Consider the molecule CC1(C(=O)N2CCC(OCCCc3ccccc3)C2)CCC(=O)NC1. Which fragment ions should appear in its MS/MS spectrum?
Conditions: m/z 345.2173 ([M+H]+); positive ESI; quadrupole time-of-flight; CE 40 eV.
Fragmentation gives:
316.1912: 21% C19H26NO3+, 288.1965: 34% C18H26NO2+
274.1808: 15% C17H24NO2+, 218.1546: 12% C14H20NO+
206.1549: 73% C13H20NO+, 182.1185: 5% C10H16NO2+
180.1030: 3% C10H14NO2+, 152.1081: 7% C9H14NO+
138.0926: 5% C8H12NO+, 119.0862: 3% C9H11+
112.0764: 100% C6H10NO+, 91.0548: 16% C7H7+
84.0814: 13% C5H10N+, 70.0660: 13% C4H8N+
Collision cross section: 175.1
